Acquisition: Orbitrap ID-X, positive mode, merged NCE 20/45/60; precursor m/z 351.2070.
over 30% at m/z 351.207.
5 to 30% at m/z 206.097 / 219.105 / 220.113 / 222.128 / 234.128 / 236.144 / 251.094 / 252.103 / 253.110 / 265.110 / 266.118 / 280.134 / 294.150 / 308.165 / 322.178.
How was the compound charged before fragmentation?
[M+H]+
Formula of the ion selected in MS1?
C22H27N2O2+
Lost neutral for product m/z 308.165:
C2H5N
Which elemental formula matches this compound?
C22H26N2O2
DBE:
11
Which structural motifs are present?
ester; tertiary amine; benzene ring; indole; piperidine
Assigned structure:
CCOC(=O)C1=CC2(CC)CCCN3CCc4c(n1c1ccccc41)C32
Compound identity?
vinpocetine
